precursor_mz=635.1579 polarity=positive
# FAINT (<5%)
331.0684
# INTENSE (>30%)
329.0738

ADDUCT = [2M+Na]+
FORMULA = C15H15FN2O2S
RDBE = 9
SMILES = O=C(Cc1csc(-c2cccc(F)c2)n1)N1CCOCC1
INSTRUMENT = Bruker timsTOF Pro 2
COLLISION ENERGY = 60 eV
CCS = 231.4
